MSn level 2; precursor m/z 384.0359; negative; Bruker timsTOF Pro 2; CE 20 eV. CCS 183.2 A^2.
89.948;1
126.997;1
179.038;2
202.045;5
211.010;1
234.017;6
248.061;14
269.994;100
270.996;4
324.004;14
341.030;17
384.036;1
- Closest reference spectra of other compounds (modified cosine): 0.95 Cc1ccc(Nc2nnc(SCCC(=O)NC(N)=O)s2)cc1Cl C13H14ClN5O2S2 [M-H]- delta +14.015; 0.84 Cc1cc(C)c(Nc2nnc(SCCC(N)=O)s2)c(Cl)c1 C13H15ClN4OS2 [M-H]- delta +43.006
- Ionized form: [M-H]-
- Candidate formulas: C13H16N5O3PS2 (-0.1 ppm), C14H16ClN5O2S2 (-0.6 ppm), C11H11ClF3N5O5 (+8.0 ppm), C10H13ClF5N3O5 (-8.3 ppm), C13H17ClFNO7S (+8.7 ppm); 187 CHNOPSFCl formulas within 10 ppm
- What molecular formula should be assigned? C14H16ClN5O2S2
- Proposed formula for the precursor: C14H15ClN5O2S2-
- Give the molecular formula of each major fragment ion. 341.030 C13H14ClN4OS2-, 324.004 C13H11ClN3OS2-, 269.994 C10H9ClN3S2-, 234.017 C10H8N3S2-, 202.045 C10H8N3S-
- Inferred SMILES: s1c(Nc2c(C)cc(C)cc2Cl)nnc1SCCC(=O)NC(N)=O
